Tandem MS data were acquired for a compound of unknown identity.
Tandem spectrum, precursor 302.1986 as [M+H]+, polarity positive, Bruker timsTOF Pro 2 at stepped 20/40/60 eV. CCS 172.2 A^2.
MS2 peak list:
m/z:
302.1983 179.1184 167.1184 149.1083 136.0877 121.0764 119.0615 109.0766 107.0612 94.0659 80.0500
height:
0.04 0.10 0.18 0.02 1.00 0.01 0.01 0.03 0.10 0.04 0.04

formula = C16H23N5O
smiles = c1c(C2OCCC2CNc2ncc(C)c(C)n2)cnn1CC
